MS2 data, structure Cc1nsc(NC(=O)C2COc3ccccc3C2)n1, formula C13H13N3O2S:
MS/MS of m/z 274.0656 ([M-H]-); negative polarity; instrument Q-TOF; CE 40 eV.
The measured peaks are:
s >30% at m/z 119.0505 [C8H7O-]	147.0456 [C9H7O2-].
m 5-30% at m/z 71.9916	114.0132 [C3H4N3S-]	133.0664 [C9H9O-]	201.0669.
CCS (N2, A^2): 163.5
